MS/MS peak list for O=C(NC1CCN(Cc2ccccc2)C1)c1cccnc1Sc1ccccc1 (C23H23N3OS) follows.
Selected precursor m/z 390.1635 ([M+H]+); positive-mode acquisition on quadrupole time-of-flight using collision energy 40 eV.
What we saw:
<mz>91.0549 214.0326 216.0330 390.1644 160.1125 186.0378</mz>
<intensity>1.00 0.94 0.07 0.05 0.04 0.04</intensity>
<annotation>"C7H7+" "C12H8NOS+" "" "C23H24N3OS+" "C11H14N+" "C11H8NS+"</annotation>
Ion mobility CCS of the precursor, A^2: 195.7
